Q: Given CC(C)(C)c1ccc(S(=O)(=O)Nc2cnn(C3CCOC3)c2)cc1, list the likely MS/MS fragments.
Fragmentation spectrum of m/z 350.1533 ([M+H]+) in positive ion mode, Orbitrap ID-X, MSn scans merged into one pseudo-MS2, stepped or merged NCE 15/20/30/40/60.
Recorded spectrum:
69.033 7 C4H5O+
71.049 13 C4H7O+
84.055 22 C3H6N3+
152.082 9 C7H10N3O+
202.097 6
228.113 4
256.108 7
350.153 100 C17H24N3O3S+
